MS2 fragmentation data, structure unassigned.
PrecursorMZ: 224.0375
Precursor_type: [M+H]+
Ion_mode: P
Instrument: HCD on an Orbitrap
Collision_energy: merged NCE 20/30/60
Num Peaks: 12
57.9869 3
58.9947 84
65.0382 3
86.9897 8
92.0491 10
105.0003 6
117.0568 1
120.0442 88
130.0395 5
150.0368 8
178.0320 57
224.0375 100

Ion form [M+H]+; neutral M computed as 224.0375 - 1.0073 = 223.0302.
We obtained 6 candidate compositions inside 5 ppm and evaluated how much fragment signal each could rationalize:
C10H9NO3S -0.4 ppm, 98%
C8H11F2NS2 +0.6 ppm, 37%
C5H10ClN5OS +3.4 ppm, 68%
Second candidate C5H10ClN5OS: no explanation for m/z 178.0320. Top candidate C10H9NO3S: C9H8NOS+.
Preferred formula C10H9NO3S -- -0.4 ppm, RDBE 7, strongest fragment support.
With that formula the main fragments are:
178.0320 C9H8NOS+, loss of formic acid (or H2O + CO) (CH2O2)
120.0442 C7H6NO+, loss of C3H4O2S
92.0491 C6H6N+, loss of C4H4O3S
86.9897 C3H3OS+, loss of C7H7NO2
58.9947 C2H3S+, loss of C8H7NO3
Which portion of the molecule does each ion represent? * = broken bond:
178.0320 *C1CSC(c2ccccc2O)=N1
120.0442 *N=C(*)c1ccccc1O
The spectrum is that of Dihydroaeruginoic acid, C10H9NO3S, SMILES O=C(O)C1CSC(c2ccccc2O)=N1.
Name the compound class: Organic acids and derivatives / Carboxylic acids and derivatives
